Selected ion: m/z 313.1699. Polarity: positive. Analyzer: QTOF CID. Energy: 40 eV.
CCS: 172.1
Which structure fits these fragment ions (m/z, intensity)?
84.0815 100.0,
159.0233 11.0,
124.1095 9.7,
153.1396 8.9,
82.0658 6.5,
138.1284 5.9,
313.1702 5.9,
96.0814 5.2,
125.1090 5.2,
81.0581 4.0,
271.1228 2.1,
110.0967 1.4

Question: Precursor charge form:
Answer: [M+H]+
Question: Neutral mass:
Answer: 312.1620
Question: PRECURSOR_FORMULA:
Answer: C14H25N4O2S+
Question: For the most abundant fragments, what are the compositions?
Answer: 153.1396 C9H17N2+, 138.1284 C9H16N+, 96.0814 C6H10N+, 84.0815 C5H10N+, 82.0658 C5H8N+
Question: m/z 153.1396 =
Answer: C9H17N2+
Question: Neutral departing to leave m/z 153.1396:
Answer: C5H8N2O2S
Question: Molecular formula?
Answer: C14H24N4O2S
Question: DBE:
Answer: 5
Question: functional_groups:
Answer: tertiary amine; sulfonamide; piperazine; pyrrolidine; pyrazole
Question: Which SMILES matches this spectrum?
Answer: C1C(CC)N(S(=O)(=O)c2cnn(CC)c2)CC2CCCN12
